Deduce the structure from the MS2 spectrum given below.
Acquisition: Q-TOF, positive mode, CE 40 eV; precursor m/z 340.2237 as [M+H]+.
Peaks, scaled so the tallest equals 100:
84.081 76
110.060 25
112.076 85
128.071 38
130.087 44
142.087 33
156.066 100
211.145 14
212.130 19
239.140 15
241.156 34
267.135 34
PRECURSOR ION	C17H30N3O4+
FRAGMENTS	267.135 C13H19N2O4+; 241.156 C12H21N2O3+; 156.066 C7H10NO3+; 142.087 C7H12NO2+; 130.087 C6H12NO2+; 128.071 C6H10NO2+; 112.076 C6H10NO+; 84.081 C5H10N+
DIAGNOSTIC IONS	84.081 = tetrahydropyridinium (piperidine type)
FORMULA	C17H29N3O4
RDBE	5
SMILES	CC(C)CNC(=O)N1CCCC(C(=O)N2CCC(C(=O)O)CC2)C1
